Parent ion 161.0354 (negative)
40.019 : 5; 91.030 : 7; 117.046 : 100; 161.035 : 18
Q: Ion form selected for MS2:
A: [M-H]-
Q: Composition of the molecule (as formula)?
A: C8H6N2O2
Q: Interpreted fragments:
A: 117.046 C7H5N2-
Q: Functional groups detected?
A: carboxylic acid; pyridine; imidazole
Q: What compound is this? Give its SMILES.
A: O=C(O)c1ccc2nccn2c1
Q: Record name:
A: Imidazo[1,2-a]pyridine-6-carboxylic acid
Q: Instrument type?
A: Orbitrap ID-X
Q: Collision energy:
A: stepped or merged NCE 15/20/60
